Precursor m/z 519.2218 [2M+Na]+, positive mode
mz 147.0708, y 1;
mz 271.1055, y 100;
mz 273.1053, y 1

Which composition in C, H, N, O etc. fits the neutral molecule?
C13H16N2O3
Label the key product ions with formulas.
271.1055 C13H16N2NaO3+
Translate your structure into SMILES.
Cc1cccc(C(=O)N2CCCC(C(=O)O)C2)n1
MS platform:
Bruker timsTOF Pro 2
Collision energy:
20 eV
Collision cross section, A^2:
211.7
